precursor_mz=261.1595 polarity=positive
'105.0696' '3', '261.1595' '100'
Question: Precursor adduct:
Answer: [M+H]+
Question: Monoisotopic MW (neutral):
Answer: 260.1525
Question: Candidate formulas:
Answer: C15H20N2O2 (-1.0 ppm), C10H21ClN6 (+2.3 ppm), C8H20N8S (-3.6 ppm), C10H20F4N2O (+4.0 ppm); 5 CHNOPSFCl formulas within 5 ppm
Question: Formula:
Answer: C15H20N2O2
Question: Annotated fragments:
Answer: 105.0696 C8H9+
Question: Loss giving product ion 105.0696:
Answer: C7H12N2O2
Question: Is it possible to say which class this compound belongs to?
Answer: Azaspirodecane derivatives
Question: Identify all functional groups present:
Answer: tertiary amine, carbamate, benzene ring, piperidine
Question: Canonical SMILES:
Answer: O=C1NCC2(CCN(CCc3ccccc3)CC2)O1
Question: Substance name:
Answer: fenspiride
Question: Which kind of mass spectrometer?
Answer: Orbitrap ID-X
Question: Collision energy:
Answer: NCE 15%
